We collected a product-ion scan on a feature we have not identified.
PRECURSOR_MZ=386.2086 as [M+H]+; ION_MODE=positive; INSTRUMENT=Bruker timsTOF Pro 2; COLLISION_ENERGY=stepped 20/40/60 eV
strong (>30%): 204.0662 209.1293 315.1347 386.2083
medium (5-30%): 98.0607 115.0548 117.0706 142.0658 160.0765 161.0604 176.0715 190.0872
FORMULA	C21H27N3O4
SMILES	O=C(O)c1cccc2c1CN(C(=O)C1CCCN(C(=O)N3CCCC3)C1)CC2
